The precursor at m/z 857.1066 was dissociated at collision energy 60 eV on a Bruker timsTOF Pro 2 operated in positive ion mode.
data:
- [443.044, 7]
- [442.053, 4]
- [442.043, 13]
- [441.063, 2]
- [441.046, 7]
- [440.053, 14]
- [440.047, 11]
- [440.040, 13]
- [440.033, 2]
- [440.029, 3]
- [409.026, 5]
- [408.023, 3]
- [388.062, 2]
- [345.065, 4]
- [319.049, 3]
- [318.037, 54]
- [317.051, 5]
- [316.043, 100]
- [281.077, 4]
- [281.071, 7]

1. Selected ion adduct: [2M+Na]+
2. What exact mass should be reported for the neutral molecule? 417.0584
3. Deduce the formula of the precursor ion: C32H40Cl2N6NaO8S4+
4. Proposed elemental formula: C16H20ClN3O4S2
5. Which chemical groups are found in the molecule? amide, sulfonamide, benzene ring, thiazole, aryl chloride
6. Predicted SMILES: CON(C)S(=O)(=O)c1cc(C(=O)Nc2nc(C(C)(C)C)cs2)ccc1Cl
